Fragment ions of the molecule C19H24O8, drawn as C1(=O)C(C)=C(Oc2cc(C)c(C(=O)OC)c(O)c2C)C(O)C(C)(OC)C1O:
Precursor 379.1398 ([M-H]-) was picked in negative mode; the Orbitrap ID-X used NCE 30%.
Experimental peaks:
major (over 30%) at m/z 195.0658 [C10H11O4-] 303.1222 [C17H19O5-] 163.0401 [C9H7O3-].
moderate (5 to 30%) at m/z 107.0503 [C7H7O-] 181.0506 [C9H9O4-].
minor (up to 5%) at m/z 253.0862 [C16H13O3-] 227.1071 [C15H15O2-] 153.0558 [C8H9O3-] 285.1121 [C17H17O4-] 119.0503 [C8H7O-] 243.1017 [C15H15O3-] 151.0401 [C8H7O3-] 271.0967 [C16H15O4-] 242.0941 [C15H14O3-] 256.0733 [C15H12O4-].
